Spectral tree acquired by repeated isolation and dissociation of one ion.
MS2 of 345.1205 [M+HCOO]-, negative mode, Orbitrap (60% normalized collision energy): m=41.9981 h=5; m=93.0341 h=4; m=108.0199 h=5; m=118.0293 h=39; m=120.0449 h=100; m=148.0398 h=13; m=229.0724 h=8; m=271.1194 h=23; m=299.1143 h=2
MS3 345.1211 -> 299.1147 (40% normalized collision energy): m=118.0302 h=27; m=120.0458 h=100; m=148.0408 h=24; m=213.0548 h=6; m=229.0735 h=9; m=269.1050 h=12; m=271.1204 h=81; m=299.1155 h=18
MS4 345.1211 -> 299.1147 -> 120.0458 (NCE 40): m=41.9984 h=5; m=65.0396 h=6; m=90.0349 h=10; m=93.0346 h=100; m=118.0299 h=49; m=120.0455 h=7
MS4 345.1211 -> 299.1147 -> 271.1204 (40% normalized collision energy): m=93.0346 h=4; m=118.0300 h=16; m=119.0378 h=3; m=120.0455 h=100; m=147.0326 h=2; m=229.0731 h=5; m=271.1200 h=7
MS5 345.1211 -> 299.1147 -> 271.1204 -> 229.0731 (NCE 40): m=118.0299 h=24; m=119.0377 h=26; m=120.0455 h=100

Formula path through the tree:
C16H17N4O5- -(CH2O2)-> C15H15N4O3- -(C8H9N3O2)-> C7H6NO-
C16H17N4O5- -(CH2O2)-> C15H15N4O3- -(CO)-> C14H15N4O2- -(C3H6)-> C11H9N4O2-
Q: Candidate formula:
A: C15H16N4O3
Q: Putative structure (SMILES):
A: CC(C)n1cc(NC(=O)c2ccc3c(c2)NC(=O)CO3)cn1
